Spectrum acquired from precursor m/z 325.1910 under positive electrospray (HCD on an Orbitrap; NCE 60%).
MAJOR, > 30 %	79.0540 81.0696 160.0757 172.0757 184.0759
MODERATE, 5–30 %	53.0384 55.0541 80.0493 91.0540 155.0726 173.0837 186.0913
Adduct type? [M+H]+. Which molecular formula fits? C20H24N2O2. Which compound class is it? Cinchona alkaloids. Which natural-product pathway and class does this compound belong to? Alkaloids / Tryptophan alkaloids. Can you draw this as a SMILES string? c1cc2nccc(C(O)C3CC4CCN3CC4C=C)c2cc1OC. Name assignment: 6'-Methoxycinchonan-9-ol.
